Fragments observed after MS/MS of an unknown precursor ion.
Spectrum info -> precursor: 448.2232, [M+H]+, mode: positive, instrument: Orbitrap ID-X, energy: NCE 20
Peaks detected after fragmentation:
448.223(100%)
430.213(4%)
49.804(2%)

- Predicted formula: C26H29N3O4
- Any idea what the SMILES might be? c1cc2c(c3c1OC(C)(C)C=C3)N=C1C2(O)CC23NC(=O)C4(CCCN4C2=O)CC3C1(C)C
- Title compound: Taichunamide H
- Detected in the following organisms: Aspergillus versicolor
